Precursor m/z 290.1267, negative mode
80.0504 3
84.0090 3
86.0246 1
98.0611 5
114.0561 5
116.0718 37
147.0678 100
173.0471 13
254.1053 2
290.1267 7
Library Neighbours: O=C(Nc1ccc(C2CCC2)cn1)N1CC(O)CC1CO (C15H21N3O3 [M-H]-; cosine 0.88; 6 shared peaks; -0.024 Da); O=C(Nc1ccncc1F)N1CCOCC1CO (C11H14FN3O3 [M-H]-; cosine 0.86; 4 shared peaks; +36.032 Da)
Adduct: [M-H]-
Formula: C13H17N5O3
Fragments: 173.0471 C8H5N4O-, 147.0678 C7H7N4-, 116.0718 C5H10NO2-
Smiles: Cc1nc2ccc(NC(=O)N3CC(O)CC3CO)cn2n1
Name: (2S,4S)-4-hydroxy-2-(hydroxymethyl)-N-{2-methyl-[1,2,4]triazolo[1,5-a]pyridin-6-yl}pyrrolidine-1-carboxamide
Instrument: Orbitrap ID-X
Collision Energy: NCE 30
